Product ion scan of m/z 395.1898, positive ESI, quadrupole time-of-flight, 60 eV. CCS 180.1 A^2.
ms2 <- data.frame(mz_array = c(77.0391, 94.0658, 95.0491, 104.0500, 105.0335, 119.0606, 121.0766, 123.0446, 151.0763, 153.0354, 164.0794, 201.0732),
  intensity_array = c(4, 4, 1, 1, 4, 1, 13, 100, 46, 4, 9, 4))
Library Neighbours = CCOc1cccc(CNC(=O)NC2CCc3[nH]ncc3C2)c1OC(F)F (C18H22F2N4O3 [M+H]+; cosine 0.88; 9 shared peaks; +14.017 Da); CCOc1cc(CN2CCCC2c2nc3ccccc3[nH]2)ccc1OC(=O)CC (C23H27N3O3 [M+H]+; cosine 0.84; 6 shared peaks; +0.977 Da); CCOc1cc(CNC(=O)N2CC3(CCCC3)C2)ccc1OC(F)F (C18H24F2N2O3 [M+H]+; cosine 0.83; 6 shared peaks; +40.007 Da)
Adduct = [M+H]+
Formula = C19H24F2N4O3
Precursor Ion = C19H25F2N4O3+
Smiles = CCOc1cc(CN(C)C(=O)NC2CCc3[nH]ncc3C2)ccc1OC(F)F
